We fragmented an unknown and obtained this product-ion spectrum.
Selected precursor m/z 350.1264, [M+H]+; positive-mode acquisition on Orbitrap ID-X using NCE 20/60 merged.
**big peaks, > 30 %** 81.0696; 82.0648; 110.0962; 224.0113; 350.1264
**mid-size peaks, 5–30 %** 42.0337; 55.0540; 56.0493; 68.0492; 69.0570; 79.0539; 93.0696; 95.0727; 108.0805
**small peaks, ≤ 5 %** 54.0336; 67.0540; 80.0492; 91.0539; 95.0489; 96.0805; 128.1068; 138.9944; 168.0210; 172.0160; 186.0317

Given [M+H]+, one obtains M = 350.1264 - 1.0073 = 349.1191 Da.
Taking C17H20ClN3O3 from the 34 candidates at 5 ppm (-0.6 ppm error, RDBE 9).
Top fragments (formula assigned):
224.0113 C10H7ClNO3+, loss of C7H14N2
110.0962 C7H12N+, loss of C10H9ClN2O3
82.0648 C5H8N+, loss of C12H13ClN2O3
81.0696 C6H9+, loss of C11H12ClN3O3
68.0492 C4H6N+, loss of C13H15ClN2O3
56.0493 C3H6N+, loss of C14H15ClN2O3
55.0540 C4H7+, loss of C13H14ClN3O3
Q: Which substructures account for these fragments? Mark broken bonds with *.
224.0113 *C(=O)c1cc(Cl)cc2c1OCC(=O)N2C
110.0962 *C1CN2CCC1CC2
82.0648 *C1CCN(*)CC1
Chemical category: Benzoxazinones
Top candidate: Azasetron, C17H20ClN3O3, SMILES CN1C(=O)COc2c(C(=O)NC3CN4CCC3CC4)cc(Cl)cc21
